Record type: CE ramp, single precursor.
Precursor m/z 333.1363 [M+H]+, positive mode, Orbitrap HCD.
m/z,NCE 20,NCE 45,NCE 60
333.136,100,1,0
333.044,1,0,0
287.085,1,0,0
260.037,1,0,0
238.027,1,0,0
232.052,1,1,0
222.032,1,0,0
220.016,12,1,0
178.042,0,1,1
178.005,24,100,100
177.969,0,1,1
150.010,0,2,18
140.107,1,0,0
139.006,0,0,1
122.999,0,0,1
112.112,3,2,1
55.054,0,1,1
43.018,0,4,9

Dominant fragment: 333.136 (C18H22ClN2O2+) at low energy, 178.005 (C9H5ClNO+) at high energy.
1. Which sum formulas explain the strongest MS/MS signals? 220.016 C11H7ClNO2+; 178.005 C9H5ClNO+; 150.010 C8H5ClN+
2. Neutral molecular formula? C18H21ClN2O2
3. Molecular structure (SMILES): Cc1onc(-c2ccccc2Cl)c1C(=O)N1CC(C)CC(C)C1
